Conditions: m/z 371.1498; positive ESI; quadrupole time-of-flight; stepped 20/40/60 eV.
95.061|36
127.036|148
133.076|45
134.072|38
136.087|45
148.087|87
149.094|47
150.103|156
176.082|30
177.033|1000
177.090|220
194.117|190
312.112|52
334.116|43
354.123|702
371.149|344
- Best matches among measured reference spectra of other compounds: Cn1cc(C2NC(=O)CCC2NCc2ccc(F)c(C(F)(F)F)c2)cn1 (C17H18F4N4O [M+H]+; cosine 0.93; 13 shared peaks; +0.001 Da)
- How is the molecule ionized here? [M+H]+
- Elemental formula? C17H18F4N4O
- MS2 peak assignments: 354.123 C17H16F4N3O+; 177.033 C8H5F4+; 150.103 C8H12N3+
- Structure, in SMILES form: Cn1cc(C2NC(=O)CCC2NCc2cc(C(F)(F)F)ccc2F)cn1
- Substance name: (5R,6S)-5-({[2-fluoro-5-(trifluoromethyl)phenyl]methyl}amino)-6-(1-methyl-1H-pyrazol-4-yl)piperidin-2-one
